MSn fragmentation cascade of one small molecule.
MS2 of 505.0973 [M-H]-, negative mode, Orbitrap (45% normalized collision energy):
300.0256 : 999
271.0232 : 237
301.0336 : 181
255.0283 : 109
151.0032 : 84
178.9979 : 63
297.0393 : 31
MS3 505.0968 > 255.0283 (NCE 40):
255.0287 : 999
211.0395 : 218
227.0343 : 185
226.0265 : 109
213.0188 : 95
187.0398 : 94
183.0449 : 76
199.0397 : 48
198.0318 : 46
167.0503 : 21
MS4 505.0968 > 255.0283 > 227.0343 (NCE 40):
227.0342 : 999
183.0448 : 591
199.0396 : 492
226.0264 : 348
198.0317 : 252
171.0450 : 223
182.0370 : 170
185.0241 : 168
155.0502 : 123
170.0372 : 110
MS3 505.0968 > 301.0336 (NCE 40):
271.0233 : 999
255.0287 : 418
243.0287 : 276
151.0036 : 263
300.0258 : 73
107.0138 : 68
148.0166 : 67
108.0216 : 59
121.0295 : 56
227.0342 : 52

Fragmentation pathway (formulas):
C23H21O13- -(C9H14O8)-> C14H7O5- -(CO)-> C13H7O4-
C23H21O13- -(C8H12O6)-> C15H9O7-
Anyone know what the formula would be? C23H22O13. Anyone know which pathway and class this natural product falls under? Shikimates and Phenylpropanoids; Flavonoids; Flavonols. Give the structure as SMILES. c1(-c2oc3cc(O)cc(O)c3c(=O)c2OC2OC(COC(C)=O)C(O)C(O)C2O)ccc(O)c(O)c1. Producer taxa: Morus alba, Consolida oliveriana and others.
